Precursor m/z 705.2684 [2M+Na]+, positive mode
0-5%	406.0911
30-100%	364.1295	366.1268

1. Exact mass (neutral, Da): 341.1394
2. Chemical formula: C17H24ClNO4
3. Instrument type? Bruker timsTOF Pro 2
4. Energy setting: 20/40/60 eV combined
5. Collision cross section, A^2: 257.8
